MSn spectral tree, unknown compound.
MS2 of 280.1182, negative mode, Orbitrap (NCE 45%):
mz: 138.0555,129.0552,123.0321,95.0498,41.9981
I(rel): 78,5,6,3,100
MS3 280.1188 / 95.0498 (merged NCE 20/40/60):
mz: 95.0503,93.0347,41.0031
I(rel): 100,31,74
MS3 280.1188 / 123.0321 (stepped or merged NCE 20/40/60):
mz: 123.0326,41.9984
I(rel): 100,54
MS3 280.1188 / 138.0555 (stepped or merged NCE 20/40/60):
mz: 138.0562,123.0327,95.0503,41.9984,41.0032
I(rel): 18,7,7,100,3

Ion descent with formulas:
C14H18NO5-, minus C8H11NO4 gives C6H7O-
C14H18NO5-, minus C8H13O3 gives C6H5NO2-
C14H18NO5-, minus C7H10O3 gives C7H8NO2-
ADDUCT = [M-H]-
FORMULA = C14H19NO5
SMILES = Cc1cc(C(=O)NCC2(C(=O)O)CCOCC2)c(C)o1
